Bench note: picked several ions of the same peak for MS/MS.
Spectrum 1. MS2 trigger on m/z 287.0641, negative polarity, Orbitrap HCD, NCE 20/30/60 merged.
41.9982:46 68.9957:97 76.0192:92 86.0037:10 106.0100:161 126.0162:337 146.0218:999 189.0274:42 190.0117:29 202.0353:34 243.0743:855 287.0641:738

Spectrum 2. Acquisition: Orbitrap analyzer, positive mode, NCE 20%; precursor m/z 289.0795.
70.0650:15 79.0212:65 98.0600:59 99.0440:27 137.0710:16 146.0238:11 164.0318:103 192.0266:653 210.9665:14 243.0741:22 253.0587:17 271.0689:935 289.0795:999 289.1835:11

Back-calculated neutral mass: 288.0714 from 287.0641 as [M-H]-; 288.0722 from 289.0795 as [M+H]+.
Formula	C12H11F3N2O3
Fragments	from the [M+H]+ precursor, 271.0689 C12H10F3N2O2+, 98.0600 C5H8NO+
Smiles	O=C(O)C1CCN(C(=O)c2ccc(C(F)(F)F)cn2)C1
